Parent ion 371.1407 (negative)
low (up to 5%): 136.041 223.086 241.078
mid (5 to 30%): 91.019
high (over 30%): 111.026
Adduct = [M-H]-
Formula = C20H21FN2O4
Fragments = 111.026 C6H4FO-, 91.019 C6H3O-
Groups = amide; alcohol; benzene ring; piperidine; aryl fluoride
Smiles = O=C(COc1ccccc1F)Nc1cccc(C(=O)N2CCC(O)CC2)c1
Instrument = Bruker timsTOF Pro 2
Collision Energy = 60 eV
Ccs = 189.7
